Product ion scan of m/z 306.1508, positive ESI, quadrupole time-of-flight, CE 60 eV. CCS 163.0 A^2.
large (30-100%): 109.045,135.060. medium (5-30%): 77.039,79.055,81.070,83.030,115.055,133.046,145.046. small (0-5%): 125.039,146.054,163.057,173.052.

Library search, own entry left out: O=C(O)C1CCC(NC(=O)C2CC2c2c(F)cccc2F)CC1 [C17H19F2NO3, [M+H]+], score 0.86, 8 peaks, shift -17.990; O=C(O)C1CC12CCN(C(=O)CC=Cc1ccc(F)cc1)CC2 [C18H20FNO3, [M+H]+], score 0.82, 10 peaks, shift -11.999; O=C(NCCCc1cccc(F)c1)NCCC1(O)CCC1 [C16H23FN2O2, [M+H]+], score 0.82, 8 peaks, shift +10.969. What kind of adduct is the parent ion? [M+H]+. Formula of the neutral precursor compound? C17H20FNO3. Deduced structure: O=C1CC(Cc2ccc(F)cc2)C(=O)N1CCC1CCCO1.
